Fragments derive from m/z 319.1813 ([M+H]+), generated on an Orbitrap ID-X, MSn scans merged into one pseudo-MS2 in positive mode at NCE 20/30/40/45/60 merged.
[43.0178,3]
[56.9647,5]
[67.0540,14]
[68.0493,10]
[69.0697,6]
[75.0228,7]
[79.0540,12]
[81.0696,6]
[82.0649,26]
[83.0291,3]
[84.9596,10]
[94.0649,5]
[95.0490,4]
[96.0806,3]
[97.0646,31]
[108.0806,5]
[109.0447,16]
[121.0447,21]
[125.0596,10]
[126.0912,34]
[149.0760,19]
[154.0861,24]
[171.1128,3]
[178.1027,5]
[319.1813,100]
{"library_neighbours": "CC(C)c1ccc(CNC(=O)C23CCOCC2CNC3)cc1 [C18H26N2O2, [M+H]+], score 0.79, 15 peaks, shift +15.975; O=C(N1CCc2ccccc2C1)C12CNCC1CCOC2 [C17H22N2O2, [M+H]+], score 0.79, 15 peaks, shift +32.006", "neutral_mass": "318.1744", "candidate_formulas": "C18H23FN2O2 (-1.0 ppm), C9H25F2N6O2P (-1.4 ppm), C20H27ClO (-3.2 ppm); 15 CHNOPSFCl formulas within 5 ppm", "formula": "C18H23FN2O2", "fragments": "154.0861 C8H12NO2+; 126.0912 C7H12NO+; 121.0447 C8H6F+; 97.0646 C6H9O+; 82.0649 C5H8N+", "smiles": "O=C(NCC1(c2ccc(F)cc2)CC1)C12CNCC1CCOC2"}
